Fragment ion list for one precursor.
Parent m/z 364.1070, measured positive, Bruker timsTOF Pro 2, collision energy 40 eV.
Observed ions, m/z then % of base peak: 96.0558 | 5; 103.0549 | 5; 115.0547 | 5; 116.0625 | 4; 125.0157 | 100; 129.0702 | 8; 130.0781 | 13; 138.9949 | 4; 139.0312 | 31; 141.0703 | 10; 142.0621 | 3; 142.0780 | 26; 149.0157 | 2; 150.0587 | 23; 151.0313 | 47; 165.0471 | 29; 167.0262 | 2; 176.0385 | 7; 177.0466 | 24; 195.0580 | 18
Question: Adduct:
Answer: [M+H]+
Question: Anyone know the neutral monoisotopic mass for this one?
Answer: 363.0986
Question: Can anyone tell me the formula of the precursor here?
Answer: C17H19ClN3O4+
Question: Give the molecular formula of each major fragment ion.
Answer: 195.0580 C11H12ClO+, 177.0466 C11H10Cl+, 165.0471 C10H10Cl+, 151.0313 C9H8Cl+, 142.0780 C11H10+, 139.0312 C8H8Cl+, 130.0781 C10H10+, 125.0157 C7H6Cl+
Question: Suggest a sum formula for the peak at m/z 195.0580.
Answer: C11H12ClO+
Question: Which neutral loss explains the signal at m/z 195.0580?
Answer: C6H7N3O3
Question: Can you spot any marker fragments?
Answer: 125.0157 = chlorobenzyl
Question: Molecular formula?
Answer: C17H18ClN3O4
Question: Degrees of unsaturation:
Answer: 10
Question: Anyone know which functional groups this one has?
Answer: carboxylic acid, amide, benzene ring, pyrazole, aryl chloride
Question: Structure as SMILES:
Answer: c1(NC(=O)C2(c3ccccc3Cl)CCOCC2)ccn(CC(=O)O)n1
